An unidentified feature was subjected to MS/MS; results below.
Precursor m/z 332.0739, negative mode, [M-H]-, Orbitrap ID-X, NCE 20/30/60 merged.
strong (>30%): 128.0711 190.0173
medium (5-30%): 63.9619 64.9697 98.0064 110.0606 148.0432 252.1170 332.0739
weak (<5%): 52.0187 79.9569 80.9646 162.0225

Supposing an [M-H]- ion, M works out to 332.0739 + 1.0073 = 333.0812 Da.
40 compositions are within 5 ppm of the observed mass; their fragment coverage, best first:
C10H21FNO6PS +0.2 ppm, 100%
C12H19N3O4S2 -1.6 ppm, 100%
C9H20FN3O5S2 -5.0 ppm, 100%
Candidate C12H19N3O4S2 preferred (-1.6 ppm, RDBE 5); candidates such as C9H20FN3O5S2 achieve the same coverage only with more heteroatom kinds.
Identify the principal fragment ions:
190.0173 C6H8NO4S-, loss of C6H10N2S
148.0432 C5H10NO2S-, loss of C7H8N2O2S
128.0711 C6H10NO2-, loss of C6H8N2O2S2
110.0606 C6H8NO-, loss of C6H10N2O3S2
98.0064 C4H4NS-, loss of C8H14N2O4S
64.9697 HO2S-, loss of C12H17N3O2S
63.9619 O2S-, loss of C12H18N3O2S
Which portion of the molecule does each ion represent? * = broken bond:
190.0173 *S(=O)(=O)N1CCCC(C(=O)O)C1
148.0432 *C1CCCN(S(*)(=O)=O)C1
128.0711 *N1CCCC(C(=O)O)C1
110.0606 *C(=O)C1CCCN(*)C1
Formula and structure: C12H19N3O4S2; Cc1csc(C(C)NS(=O)(=O)N2CCCC(C(=O)O)C2)n1
